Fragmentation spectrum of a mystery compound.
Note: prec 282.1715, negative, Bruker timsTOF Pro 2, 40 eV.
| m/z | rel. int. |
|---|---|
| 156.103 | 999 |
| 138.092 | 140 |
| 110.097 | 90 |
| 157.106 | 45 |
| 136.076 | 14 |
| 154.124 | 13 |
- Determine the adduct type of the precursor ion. [M-H]-
- Calc. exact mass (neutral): 283.1784
- Precursor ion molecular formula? C15H24NO4-
- Assigned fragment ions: 156.103 C8H14NO2-; 138.092 C8H12NO-; 110.097 C7H12N-
- Which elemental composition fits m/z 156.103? C8H14NO2-
- Assign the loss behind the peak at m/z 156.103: C7H10O2
- Assigned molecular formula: C15H25NO4
- Hydrogen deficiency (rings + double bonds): 4
- Functional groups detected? carboxylic acid, amide, piperidine
- Canonical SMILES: O=C(O)CCC1CCCCN1C(=O)CC1CCCCO1
